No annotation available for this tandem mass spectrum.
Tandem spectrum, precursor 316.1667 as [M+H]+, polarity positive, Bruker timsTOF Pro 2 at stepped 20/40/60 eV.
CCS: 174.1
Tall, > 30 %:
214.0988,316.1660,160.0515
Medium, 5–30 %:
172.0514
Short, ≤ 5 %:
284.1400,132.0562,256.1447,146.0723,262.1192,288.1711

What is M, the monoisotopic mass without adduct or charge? 315.1583. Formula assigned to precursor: C17H22N3O3+. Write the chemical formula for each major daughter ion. 284.1400 C16H18N3O2+, 214.0988 C12H12N3O+, 172.0514 C9H6N3O+, 160.0515 C8H6N3O+. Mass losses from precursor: CH4O (methanol) to 284.1400. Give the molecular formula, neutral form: C17H21N3O3. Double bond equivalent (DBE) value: 9. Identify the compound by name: N-[1-(cyclopropylmethyl)-1H-1,3-benzodiazol-2-yl]-3-methoxyoxolane-3-carboxamide. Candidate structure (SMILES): C1CC1Cn1c(NC(=O)C2(OC)CCOC2)nc2ccccc21.
